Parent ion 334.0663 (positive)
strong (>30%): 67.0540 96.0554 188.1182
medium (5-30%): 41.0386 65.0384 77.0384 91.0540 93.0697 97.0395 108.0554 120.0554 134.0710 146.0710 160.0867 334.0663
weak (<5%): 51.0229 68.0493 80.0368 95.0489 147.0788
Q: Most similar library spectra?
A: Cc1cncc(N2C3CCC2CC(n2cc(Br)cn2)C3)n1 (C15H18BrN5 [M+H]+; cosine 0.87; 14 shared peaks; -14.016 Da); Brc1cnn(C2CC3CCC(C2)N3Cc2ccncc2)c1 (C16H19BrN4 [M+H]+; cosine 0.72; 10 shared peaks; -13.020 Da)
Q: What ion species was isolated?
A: [M+H]+
Q: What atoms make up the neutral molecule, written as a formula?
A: C14H16BrN5
Q: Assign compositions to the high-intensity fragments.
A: 188.1182 C11H14N3+; 160.0867 C9H10N3+; 96.0554 C4H6N3+; 93.0697 C7H9+; 67.0540 C5H7+
Q: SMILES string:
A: Brc1cnn(C2CC3CCC(C2)N3c2ncccn2)c1
Q: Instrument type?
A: Orbitrap ID-X, MSn scans merged into one pseudo-MS2
Q: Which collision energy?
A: stepped or merged NCE 20/30/40/60
